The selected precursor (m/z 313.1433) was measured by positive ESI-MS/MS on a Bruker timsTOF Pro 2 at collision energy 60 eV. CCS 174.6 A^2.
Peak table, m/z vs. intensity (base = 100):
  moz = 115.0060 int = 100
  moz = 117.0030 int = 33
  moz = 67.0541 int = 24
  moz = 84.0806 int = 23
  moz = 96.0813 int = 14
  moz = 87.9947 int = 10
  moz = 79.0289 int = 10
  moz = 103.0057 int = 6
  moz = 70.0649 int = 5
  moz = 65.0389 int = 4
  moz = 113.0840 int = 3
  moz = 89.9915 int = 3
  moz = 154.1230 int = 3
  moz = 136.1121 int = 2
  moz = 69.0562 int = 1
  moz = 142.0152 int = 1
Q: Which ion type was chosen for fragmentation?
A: [M+H]+
Q: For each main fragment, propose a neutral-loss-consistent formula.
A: 115.0060 C4H4ClN2+; 84.0806 C5H10N+; 67.0541 C5H7+
Q: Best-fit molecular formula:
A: C14H21ClN4O2
Q: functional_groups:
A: amide; alcohol; tertiary amine; pyrrolidine; pyrazole; aryl chloride
Q: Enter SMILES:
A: O=C(Cn1cc(Cl)cn1)NC1CCCC1N1CCC(O)C1
